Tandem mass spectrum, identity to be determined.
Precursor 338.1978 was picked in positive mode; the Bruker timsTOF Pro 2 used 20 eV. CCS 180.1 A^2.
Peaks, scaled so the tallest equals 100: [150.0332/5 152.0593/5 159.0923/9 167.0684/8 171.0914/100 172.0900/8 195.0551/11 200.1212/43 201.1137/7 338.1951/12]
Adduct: [M+H]+
Neutral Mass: 337.1903
Formula: C19H23N5O
Rdbe: 11
Name: [(3-methyl-1-phenyl-1H-pyrazol-4-yl)methyl]({[(2S,3R)-2-(1H-pyrazol-4-yl)oxolan-3-yl]methyl})amine
Smiles: Cc1nn(-c2ccccc2)cc1CNCC1CCOC1c1cn[nH]c1
